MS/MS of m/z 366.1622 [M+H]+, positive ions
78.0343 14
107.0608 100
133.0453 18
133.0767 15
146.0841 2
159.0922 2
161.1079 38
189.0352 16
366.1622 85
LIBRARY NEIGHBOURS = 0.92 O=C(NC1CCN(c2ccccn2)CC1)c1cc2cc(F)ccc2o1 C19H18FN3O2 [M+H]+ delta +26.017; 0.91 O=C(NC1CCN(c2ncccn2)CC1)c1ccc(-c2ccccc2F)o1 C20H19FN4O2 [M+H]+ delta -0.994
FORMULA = C21H20FN3O2
NAME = 5-(2-fluorophenyl)-N-[1-(pyridin-2-yl)piperidin-4-yl]furan-2-carboxamide
SMILES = O=C(NC1CCN(c2ccccn2)CC1)c1ccc(-c2ccccc2F)o1
INSTRUMENT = Bruker timsTOF Pro 2
COLLISION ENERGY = 20/40/60 eV combined
CCS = 191.4
